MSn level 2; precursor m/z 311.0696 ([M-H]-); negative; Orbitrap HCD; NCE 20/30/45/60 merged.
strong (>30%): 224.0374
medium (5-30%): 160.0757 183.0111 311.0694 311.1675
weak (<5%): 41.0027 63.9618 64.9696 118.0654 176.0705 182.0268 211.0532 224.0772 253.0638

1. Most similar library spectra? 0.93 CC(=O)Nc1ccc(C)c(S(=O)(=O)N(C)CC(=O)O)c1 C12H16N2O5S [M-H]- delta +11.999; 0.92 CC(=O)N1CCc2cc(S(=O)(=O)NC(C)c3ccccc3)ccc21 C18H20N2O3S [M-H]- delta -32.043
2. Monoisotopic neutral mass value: 312.0780
3. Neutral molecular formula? C13H16N2O5S
4. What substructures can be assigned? carboxylic acid, amide, sulfonamide, benzene ring
5. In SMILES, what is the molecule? CC(=O)N1CCc2ccc(S(=O)(=O)N(C)CC(=O)O)cc21
